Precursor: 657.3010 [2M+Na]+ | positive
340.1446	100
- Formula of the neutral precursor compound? C14H21F2N3O3
- Calc. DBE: 5
- Instrument: Bruker timsTOF Pro 2
- Energy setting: 40 eV
- CCS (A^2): 260.0
